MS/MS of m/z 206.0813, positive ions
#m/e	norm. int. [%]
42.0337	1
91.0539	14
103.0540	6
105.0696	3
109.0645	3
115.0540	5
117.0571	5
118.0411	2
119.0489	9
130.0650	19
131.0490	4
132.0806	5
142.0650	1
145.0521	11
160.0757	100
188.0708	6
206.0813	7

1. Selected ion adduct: [M+H]+
2. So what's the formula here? C11H11NO3
3. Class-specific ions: 91.0539 = benzyl/tropylium
4. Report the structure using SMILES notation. O=C(O)CN1CCc2ccccc2C1=O
5. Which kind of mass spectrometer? Orbitrap ID-X
6. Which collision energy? NCE 20/30/60 merged
